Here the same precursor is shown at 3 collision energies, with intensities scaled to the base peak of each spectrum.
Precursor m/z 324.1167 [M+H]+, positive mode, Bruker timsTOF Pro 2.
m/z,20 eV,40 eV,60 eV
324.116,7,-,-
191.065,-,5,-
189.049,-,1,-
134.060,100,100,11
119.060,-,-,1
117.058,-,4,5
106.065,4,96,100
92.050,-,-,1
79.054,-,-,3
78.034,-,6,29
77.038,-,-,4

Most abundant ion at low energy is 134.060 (C8H8NO+); at high energy it is 106.065 (C7H8N+).
Fragment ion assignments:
134.060 C8H8NO+, 106.065 C7H8N+, 78.034 C5H4N+
Best-fit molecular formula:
C18H17N3OS
Structure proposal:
Cc1csc(-c2ccc(NC(=O)CCc3ccccn3)cc2)n1
